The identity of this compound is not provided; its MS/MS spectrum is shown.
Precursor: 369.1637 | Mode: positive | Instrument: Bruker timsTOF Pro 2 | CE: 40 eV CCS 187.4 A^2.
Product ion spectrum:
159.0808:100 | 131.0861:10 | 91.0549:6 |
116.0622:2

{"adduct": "[M+H]+", "formula": "C21H24N2O2S", "smiles": "O=C(c1ccc2c(c1)CCCC2)N1CCCN(C(=O)c2cccs2)CC1"}
